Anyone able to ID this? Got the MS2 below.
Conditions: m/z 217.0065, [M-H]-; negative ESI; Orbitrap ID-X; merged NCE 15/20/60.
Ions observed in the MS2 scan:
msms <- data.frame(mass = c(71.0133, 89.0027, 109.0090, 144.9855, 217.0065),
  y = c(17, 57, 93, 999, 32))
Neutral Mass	218.0146
Precursor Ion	C9H7ClFO3-
Fragments	144.9855 C9H2Cl-; 109.0090 C6H2FO-; 89.0027 C6HO-
Formula	C9H8ClFO3
Smiles	c1(OC(C)C(=O)O)ccc(F)cc1Cl
Name	2-(2-chloro-4-fluorophenoxy)propanoic acid
